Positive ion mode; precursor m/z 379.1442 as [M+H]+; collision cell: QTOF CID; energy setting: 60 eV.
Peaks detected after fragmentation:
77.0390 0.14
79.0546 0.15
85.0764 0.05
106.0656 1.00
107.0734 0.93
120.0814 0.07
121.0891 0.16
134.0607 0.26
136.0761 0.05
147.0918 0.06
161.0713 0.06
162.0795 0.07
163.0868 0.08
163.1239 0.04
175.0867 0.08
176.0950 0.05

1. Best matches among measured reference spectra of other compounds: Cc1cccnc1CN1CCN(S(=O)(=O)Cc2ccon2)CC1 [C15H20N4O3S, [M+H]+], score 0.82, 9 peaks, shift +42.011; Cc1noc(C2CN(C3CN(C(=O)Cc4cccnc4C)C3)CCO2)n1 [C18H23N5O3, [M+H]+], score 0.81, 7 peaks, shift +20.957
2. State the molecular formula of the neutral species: C17H22N4O4S
3. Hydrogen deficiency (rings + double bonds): 9
4. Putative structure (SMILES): Cc1ccc(C(=O)N2CCN(S(=O)(=O)c3c(C)noc3C)CC2)c(C)n1
